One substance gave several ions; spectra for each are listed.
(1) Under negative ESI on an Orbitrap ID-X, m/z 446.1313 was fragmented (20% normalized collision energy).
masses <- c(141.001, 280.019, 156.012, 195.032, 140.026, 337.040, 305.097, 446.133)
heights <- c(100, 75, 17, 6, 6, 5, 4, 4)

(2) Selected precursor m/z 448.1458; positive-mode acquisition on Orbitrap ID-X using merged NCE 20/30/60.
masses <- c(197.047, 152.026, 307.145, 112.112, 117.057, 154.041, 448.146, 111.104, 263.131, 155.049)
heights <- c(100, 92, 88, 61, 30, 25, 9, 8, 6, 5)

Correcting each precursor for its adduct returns 447.1386 from 446.1313 as [M-H]-, 447.1385 from 448.1458 as [M+H]+.
From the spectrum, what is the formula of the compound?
C22H26ClN3O3S
Fragment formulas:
from the [M+H]+ precursor, 197.047 C9H10ClN2O+; 154.041 C8H9ClN+; 152.026 C8H7ClN+; 117.057 C8H7N+; 112.112 C7H14N+
Structure, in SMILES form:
Cc1cc(Cl)ccc1N(CC(=O)NN=C1CCCCCC1)S(=O)(=O)c1ccccc1
